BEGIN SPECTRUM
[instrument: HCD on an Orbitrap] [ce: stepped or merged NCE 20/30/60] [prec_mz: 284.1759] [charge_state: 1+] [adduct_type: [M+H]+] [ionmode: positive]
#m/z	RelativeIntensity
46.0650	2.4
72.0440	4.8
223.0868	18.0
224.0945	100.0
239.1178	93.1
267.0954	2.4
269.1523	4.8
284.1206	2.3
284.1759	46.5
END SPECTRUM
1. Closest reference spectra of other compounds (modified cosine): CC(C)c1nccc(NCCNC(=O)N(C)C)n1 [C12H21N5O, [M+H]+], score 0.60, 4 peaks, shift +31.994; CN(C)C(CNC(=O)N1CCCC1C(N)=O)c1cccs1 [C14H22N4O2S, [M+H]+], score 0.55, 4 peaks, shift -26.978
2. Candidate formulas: C17H21N3O (+0.6 ppm), C9H25N5O3S (+2.9 ppm), C14H22FN3O2 (-3.5 ppm); 5 CHNOPSFCl formulas within 5 ppm
3. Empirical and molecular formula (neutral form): C17H21N3O
4. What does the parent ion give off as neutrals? CH3 (a methyl radical) to 269.1523, C2H7N (dimethylamine or ethylamine) to 239.1178
5. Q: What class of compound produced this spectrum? Benzene and substituted derivatives / Biphenyls and derivatives
6. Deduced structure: CN(C)C(=O)Nc1cccc(-c2ccc(N(C)C)cc2)c1
7. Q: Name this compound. Atglistatin
